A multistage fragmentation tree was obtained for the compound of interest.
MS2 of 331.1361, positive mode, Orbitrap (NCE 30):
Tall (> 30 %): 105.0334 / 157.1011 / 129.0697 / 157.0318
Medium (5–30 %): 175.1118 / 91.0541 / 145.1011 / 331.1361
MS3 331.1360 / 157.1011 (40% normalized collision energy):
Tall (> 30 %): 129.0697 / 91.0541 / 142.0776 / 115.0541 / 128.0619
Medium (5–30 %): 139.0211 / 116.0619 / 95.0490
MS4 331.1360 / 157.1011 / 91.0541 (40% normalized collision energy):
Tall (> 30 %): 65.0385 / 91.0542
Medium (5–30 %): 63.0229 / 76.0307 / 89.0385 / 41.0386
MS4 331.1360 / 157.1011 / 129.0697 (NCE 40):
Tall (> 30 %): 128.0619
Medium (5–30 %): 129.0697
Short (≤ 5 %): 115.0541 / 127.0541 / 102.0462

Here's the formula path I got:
C19H23O3S+, minus C7H10O3S gives C12H13+, minus C5H6 gives C7H7+
C19H23O3S+, minus C7H10O3S gives C12H13+, minus C2H4 gives C10H9+
{"adduct": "[M+H]+", "formula": "C19H22O3S", "smiles": "Cc1ccc(S(=O)(=O)CCCCCC(=O)c2ccccc2)cc1"}
